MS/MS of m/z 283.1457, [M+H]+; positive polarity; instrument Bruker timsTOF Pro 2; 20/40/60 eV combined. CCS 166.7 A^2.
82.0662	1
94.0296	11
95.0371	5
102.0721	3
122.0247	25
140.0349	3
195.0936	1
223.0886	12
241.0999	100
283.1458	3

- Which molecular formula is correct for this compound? C14H19FN2O3
- Give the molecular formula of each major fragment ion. 241.0999 C11H14FN2O3+, 223.0886 C11H12FN2O2+, 102.0721 C5H9FN+
- Losses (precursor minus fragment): C3H6 (propene) to 241.0999
- SMILES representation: CC(C)Oc1cc(C(=O)N2CC(F)CC2CO)ccn1
